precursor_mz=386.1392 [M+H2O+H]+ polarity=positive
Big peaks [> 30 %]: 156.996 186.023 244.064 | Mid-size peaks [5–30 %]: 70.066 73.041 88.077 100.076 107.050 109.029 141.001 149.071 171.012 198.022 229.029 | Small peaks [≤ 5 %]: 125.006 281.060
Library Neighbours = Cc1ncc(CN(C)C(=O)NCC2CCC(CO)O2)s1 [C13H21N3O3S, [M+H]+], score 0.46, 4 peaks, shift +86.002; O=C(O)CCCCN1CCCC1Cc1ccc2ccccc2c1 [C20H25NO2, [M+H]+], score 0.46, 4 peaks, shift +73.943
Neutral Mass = 367.1202
Formula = C16H21N3O5S
Fragments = 244.064 C10H14NO4S+, 198.022 C8H8NO3S+, 186.023 C7H8NO3S+, 171.012 C7H7O3S+, 156.996 C6H5O3S+, 149.071 C8H9N2O+, 141.001 C6H5O2S+, 88.077 C4H10NO+
Smiles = CC(C)c1nnc(COc2ccccc2S(=O)(=O)N2CC(CO)C2)o1
Instrument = Bruker timsTOF Pro 2
Collision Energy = 40 eV
Ccs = 183.0
